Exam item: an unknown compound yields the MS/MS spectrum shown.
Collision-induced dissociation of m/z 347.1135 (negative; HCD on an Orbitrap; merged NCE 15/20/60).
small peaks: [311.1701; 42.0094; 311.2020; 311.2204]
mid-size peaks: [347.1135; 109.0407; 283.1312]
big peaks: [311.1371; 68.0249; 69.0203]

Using [M+Cl]-, the arithmetic 347.1135 - 34.9694 gives 312.1441 Da for M.
Of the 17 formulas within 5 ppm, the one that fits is C14H16N8O (-1.9 ppm, RDBE 11).
Annotated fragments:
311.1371 C14H15N8O-, loss of hydrogen chloride (ClH)
69.0203 CHN4-, loss of C13H15ClN4O
68.0249 C2H2N3-, loss of C12H14ClN5O
Candidate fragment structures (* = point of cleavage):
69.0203 *n1cnnn1
68.0249 *n1cncn1
These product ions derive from O=C(CCCn1cnnn1)Nc1ccc(Cn2cncn2)cc1, molecular formula C14H16N8O.
